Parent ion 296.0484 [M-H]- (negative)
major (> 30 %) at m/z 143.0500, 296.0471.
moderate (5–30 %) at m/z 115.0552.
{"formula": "C17H12ClNO2", "fragments": "143.0500 C10H7O-, 115.0552 C9H7-", "class": "Naphthalenecarboxylic acids and derivatives", "smiles": "O=C(Nc1ccc(Cl)cc1)c1cc2ccccc2cc1O", "instrument": "Orbitrap ID-X, MSn scans merged into one pseudo-MS2", "collision_energy": "merged NCE 20/40/45/60"}
